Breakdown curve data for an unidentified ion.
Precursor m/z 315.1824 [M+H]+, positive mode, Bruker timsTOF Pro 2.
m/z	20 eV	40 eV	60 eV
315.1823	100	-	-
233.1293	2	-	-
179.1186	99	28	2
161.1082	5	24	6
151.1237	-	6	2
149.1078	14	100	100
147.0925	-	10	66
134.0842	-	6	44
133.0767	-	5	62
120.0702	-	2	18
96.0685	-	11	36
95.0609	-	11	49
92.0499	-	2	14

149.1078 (C9H13N2+) becomes the base peak at high energy, while 315.1823 (C17H23N4O2+) holds that role at low energy.
1. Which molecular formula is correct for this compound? C17H22N4O2
2. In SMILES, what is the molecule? Cc1cccc(C(=O)NC(c2nccn2C)C2CCOCC2)n1
